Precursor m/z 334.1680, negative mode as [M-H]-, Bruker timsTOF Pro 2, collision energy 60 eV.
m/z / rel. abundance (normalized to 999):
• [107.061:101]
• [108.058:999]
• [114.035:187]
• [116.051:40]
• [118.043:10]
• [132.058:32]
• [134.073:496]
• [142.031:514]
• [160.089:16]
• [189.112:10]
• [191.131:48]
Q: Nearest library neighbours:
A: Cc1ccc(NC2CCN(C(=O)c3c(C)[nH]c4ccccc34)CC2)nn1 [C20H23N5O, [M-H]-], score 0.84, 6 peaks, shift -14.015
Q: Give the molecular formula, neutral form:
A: C19H21N5O
Q: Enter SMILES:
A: Cc1ccc(NC2CCN(C(=O)Cc3ccc(C#N)cc3)CC2)nn1
